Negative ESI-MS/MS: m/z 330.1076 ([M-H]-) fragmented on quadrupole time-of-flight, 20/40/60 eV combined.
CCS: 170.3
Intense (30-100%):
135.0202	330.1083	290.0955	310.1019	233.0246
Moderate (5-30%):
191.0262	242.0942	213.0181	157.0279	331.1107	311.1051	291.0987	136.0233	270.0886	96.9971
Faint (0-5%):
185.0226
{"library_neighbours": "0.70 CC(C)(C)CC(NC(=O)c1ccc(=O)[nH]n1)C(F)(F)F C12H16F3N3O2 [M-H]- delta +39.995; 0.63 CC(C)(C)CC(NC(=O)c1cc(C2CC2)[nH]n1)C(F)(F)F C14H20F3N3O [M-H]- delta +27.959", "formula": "C14H16F3N3O3", "neutral_losses": "FH (hydrogen fluoride) to 310.1019", "rdbe": "7", "groups": "amide; pyridine; trifluoromethyl", "smiles": "CC(C)CN(CC(F)(F)F)C(=O)Cn1c(=O)oc2cccnc21", "name": "N-(2-methylpropyl)-2-{2-oxo-2H,3H-[1,3]oxazolo[4,5-b]pyridin-3-yl}-N-(2,2,2-trifluoroethyl)acetamide"}
